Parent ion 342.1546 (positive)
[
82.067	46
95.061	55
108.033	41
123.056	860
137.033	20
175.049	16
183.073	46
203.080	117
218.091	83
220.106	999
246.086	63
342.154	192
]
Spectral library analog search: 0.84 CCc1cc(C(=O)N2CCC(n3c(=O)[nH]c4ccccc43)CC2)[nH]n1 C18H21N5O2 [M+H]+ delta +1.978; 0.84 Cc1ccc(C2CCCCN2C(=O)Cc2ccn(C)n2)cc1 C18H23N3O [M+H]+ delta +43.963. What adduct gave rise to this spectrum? [M+H]+. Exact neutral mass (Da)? 341.1463. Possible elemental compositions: C12H28ClN5S2 (-0.4 ppm), C13H23F3N3O2P (-2.0 ppm), C15H18F3N5O (+2.9 ppm), C14H26ClF2N3S (-9.0 ppm); 42 CHNOPSFCl formulas within 10 ppm. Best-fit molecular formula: C15H18F3N5O. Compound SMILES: c1(C2CCN(C(=O)c3cn[nH]c3CC)CC2)ncc(C(F)(F)F)[nH]1. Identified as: 1-(5-ethyl-1H-pyrazole-4-carbonyl)-4-[5-(trifluoromethyl)-1H-imidazol-2-yl]piperidine. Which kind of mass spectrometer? Bruker timsTOF Pro 2. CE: 20/40/60 eV combined. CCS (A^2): 174.6.
